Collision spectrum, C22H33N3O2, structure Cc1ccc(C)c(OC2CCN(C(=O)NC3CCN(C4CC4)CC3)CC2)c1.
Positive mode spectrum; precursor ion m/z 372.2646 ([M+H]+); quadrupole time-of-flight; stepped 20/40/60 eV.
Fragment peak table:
intense: m/z 167.119 [C9H15N2O+]	372.266 [C22H34N3O2+]	124.113 [C8H14N+]
moderate: m/z 206.155 [C13H20NO+]	105.070 [C8H9+]	135.081 [C9H11O+]	84.081 [C5H10N+]
faint: m/z 96.082 [C6H10N+]	122.097 [C8H12N+]	161.097 [C11H13O+]	110.060 [C6H8NO+]	204.102 [C12H14NO2+]
